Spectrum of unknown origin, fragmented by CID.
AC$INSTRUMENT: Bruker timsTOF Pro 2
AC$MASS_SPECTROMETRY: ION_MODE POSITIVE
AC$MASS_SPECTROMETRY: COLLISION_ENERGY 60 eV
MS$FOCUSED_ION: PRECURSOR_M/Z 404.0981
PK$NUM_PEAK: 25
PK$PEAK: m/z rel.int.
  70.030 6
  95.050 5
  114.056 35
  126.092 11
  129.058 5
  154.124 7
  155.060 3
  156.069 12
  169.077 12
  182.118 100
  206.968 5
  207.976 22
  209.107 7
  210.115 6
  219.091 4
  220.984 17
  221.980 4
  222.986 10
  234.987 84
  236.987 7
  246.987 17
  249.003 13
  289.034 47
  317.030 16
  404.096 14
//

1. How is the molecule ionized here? [M+H]+
2. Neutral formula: C19H22BrN3O2
3. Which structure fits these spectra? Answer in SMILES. O=C(C1CCN(c2ccnc3ccc(Br)cc23)CC1)N1CCOCC1
